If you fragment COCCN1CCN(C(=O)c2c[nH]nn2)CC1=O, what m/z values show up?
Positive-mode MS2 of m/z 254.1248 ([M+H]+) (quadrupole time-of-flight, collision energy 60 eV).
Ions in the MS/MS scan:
68.0138,6 (C3H2NO+) | 68.0500,5 (C4H6N+) | 69.0090,4 | 69.0451,6 (C3H5N2+) | 70.0292,13 (C3H4NO+) | 70.0658,10 (C4H8N+) | 71.0609,3 (C3H7N2+) | 80.0498,5 (C5H6N+) | 81.0451,3 (C4H5N2+) | 82.0294,3 (C4H4NO+) | 82.0656,3 (C5H8N+) | 83.0608,3 (C4H7N2+) | 95.0607,9 (C5H7N2+) | 96.0198,100 (C3H2N3O+) | 97.0767,8 (C5H9N2+) | 98.0606,3 (C5H8NO+) | 107.0606,3 (C6H7N2+) | 125.0714,21 (C6H9N2O+) | 126.0788,5 (C4H8N5+) | 127.0865,3 (C6H11N2O+).
Collision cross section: 157.7
